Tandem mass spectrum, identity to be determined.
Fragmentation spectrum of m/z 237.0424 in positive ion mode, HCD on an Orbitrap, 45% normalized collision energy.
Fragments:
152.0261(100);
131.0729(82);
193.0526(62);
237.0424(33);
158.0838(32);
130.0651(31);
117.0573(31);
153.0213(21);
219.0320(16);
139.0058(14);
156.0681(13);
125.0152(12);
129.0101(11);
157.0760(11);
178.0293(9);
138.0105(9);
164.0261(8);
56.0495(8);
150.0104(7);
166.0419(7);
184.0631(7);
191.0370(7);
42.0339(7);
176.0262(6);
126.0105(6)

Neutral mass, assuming [M+H]+: 237.0424 - 1.0073 = 236.0351 Da.
Formula: C11H9ClN2O2, -0.6 ppm, RDBE 8 (one of 12 candidates at 5 ppm).
Proposed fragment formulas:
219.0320 C11H8ClN2O+, loss of water (H2O)
193.0526 C10H10ClN2+, loss of carbon dioxide (CO2)
191.0370 C10H8ClN2+, loss of formic acid (or H2O + CO) (CH2O2)
184.0631 C11H8N2O+, loss of ClH2O
178.0293 C9H7ClN2+, loss of C2H3O2
158.0838 C10H10N2+, loss of CClO2
157.0760 C10H9N2+, loss of CHClO2
156.0681 C10H8N2+, loss of CH2ClO2
125.0152 C7H6Cl+, loss of C4H4N2O2; chlorobenzyl
Identified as Cc1c(C(=O)O)cnn1-c1ccc(Cl)cc1 (molecular formula C11H9ClN2O2).
